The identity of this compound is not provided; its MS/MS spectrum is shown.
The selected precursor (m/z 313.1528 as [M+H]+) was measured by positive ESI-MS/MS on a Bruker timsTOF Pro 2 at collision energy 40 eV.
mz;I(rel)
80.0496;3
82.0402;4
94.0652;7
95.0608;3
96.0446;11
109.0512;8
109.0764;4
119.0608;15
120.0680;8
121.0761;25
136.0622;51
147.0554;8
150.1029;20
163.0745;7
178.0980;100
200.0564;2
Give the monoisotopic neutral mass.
312.1447
Which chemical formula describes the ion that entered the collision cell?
C14H17N8O+
Which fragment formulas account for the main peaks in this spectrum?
178.0980 C9H12N3O+, 150.1029 C8H12N3+, 147.0554 C8H7N2O+, 136.0622 C5H6N5+, 121.0761 C7H9N2+, 120.0680 C7H8N2+, 119.0608 C7H7N2+, 96.0446 C5H6NO+
Peak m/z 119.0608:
C7H7N2+
What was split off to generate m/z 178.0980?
C5H5N5
Suggest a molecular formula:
C14H16N8O
Compute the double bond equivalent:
11
What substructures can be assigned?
lactam; aniline nitrogen; pyrazole
Annotated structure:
CN1C(=O)CC(Nc2nccn3cnnc23)C1c1ccnn1C
